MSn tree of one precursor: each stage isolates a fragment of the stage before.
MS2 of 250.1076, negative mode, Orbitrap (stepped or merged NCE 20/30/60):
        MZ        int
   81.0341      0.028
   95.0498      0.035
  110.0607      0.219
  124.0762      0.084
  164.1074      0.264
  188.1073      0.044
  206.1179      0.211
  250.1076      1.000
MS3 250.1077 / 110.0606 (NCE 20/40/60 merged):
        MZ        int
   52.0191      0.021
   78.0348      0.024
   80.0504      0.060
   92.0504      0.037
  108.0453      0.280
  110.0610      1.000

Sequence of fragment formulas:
C13H16NO4-, minus C7H8O3 gives C6H8NO-
Q: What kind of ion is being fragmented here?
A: [M-H]-
Q: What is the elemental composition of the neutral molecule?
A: C13H17NO4
Q: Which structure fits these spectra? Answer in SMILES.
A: Cc1cc(C)c(C(=O)N2CCCCC2C(=O)O)o1
